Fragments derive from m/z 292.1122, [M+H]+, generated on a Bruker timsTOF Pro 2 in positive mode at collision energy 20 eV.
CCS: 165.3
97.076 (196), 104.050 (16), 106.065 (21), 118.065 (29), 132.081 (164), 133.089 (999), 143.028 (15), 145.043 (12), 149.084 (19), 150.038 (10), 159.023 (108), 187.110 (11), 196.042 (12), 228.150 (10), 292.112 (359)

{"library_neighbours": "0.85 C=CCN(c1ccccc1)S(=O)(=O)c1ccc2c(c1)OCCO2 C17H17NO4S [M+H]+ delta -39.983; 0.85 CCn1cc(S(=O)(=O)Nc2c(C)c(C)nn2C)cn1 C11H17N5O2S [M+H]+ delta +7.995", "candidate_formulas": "C9H20F3N3S2 (-0.5 ppm), C11H18FN3O3S (-1.3 ppm), C14H17N3O2S (+2.7 ppm), C8H19F2N3O4S (-5.2 ppm), C8H20Cl2FN5O (+7.0 ppm); 35 CHNOPSFCl formulas within 10 ppm", "formula": "C14H17N3O2S", "groups": "aniline nitrogen; sulfonamide; benzene ring; imidazole", "smiles": "C=CCN(c1ccccc1)S(=O)(=O)c1cn(C)c(C)n1"}
